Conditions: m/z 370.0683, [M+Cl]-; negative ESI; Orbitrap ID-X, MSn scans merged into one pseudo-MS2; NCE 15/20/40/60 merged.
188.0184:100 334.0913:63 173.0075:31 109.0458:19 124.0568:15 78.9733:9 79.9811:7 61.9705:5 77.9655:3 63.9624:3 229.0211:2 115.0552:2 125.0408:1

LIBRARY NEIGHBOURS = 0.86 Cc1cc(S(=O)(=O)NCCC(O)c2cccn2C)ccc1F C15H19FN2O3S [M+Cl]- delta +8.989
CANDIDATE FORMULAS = C15H20F3NS2 (-0.1 ppm), C17H18FNO3S (-0.7 ppm), C11H19FN5O2PS (+2.4 ppm), C10H18FN7OS2 (-2.8 ppm), C12H13F4N5O2 (-4.9 ppm); 35 CHNOPSFCl formulas within 5 ppm
FORMULA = C17H18FNO3S
NEUTRAL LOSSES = ClH (hydrogen chloride) to 334.0913
SMILES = Cc1cc(F)ccc1S(=O)(=O)NCC1(O)Cc2ccccc2C1
